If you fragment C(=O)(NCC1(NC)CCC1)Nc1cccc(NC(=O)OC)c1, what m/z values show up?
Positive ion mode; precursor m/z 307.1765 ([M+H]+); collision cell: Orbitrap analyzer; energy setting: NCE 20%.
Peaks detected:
**tall (> 30 %)** 98.0959 [C6H12N+] / 115.1224 [C6H15N2+]
**medium (5–30 %)** 84.0803 [C5H10N+] / 141.1017 [C7H13N2O+] / 307.1767 [C15H23N4O3+]
**short (≤ 5 %)** 276.1343 [C14H18N3O3+]
